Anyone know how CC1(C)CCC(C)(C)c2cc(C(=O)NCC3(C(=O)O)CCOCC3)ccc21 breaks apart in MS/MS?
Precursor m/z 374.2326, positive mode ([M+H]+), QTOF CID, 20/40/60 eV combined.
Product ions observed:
131.086 7
142.086 4
145.102 6
172.125 8
200.120 5
215.144 100
356.223 12
374.233 17
CCS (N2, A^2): 199.9
